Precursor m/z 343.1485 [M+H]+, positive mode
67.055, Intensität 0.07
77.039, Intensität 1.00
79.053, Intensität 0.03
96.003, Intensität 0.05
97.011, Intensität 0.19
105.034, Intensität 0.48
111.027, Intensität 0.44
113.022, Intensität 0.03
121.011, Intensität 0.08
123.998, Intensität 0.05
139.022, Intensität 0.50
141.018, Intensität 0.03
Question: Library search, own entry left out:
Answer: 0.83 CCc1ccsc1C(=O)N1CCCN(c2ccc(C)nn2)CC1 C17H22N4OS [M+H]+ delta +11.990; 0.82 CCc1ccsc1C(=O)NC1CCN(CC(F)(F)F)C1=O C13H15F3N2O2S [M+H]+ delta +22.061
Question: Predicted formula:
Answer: C19H22N2O2S
Question: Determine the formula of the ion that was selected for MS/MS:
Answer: C19H23N2O2S+
Question: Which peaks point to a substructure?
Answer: 105.034 = benzoyl; 77.039 = phenyl
Question: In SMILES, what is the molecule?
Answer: CCc1ccsc1C(=O)NC1CCN(C(=O)c2ccccc2)CC1
Question: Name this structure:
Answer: N-(1-benzoylpiperidin-4-yl)-3-ethylthiophene-2-carboxamide
Question: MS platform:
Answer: Bruker timsTOF Pro 2
Question: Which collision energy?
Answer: 60 eV
Question: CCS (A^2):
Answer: 184.2
